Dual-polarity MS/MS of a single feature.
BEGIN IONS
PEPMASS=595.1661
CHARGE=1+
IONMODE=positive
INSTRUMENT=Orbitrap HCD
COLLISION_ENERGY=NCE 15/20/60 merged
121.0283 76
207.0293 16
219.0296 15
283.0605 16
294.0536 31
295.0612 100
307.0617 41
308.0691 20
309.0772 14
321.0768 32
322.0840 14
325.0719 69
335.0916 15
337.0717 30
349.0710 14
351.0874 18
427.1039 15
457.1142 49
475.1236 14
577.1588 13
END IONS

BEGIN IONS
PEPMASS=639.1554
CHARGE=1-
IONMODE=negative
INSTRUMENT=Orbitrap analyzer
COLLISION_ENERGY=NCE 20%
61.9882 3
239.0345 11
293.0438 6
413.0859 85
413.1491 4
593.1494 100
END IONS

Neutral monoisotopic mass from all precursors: 594.1588 from 595.1661 as [M+H]+, 594.1572 from 639.1554 as [M+HCOO]-.
{"formula": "C27H30O15", "fragments": "from the [M+H]+ precursor, 457.1142 C23H21O10+, 325.0719 C18H13O6+, 321.0768 C19H13O5+, 307.0617 C18H11O5+, 295.0612 C17H11O5+", "class": "Flavonoid glycosides", "smiles": "O=c1cc(-c2ccc(O)cc2)oc2c(C3OC(CO)C(O)C(O)C3O)c(O)c(C3OC(CO)C(O)C(O)C3O)c(O)c12", "name": "Vicenin 2"}
